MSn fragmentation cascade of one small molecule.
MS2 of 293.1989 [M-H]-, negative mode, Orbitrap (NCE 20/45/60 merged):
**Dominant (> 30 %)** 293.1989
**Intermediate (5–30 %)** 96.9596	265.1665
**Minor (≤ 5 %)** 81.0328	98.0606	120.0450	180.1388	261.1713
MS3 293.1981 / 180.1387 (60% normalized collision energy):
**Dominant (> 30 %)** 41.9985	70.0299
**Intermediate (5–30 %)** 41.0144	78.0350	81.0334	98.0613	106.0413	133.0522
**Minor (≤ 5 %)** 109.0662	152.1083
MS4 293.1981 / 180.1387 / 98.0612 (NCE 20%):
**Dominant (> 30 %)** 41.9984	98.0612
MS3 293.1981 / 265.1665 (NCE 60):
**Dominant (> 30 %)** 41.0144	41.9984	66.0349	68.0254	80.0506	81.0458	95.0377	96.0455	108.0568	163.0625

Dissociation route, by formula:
C15H25N4O2-, minus C4H7N3O gives C11H18NO-, minus C6H10 gives C5H8NO-
C15H25N4O2-, minus C2H4 gives C13H21N4O2-
formula: C15H26N4O2
smiles: CCC(CC)(CNC(=O)C1(Cc2cn[nH]n2)CCC1)OC
name: N-(2-ethyl-2-methoxybutyl)-1-[(1H-1,2,3-triazol-5-yl)methyl]cyclobutane-1-carboxamide
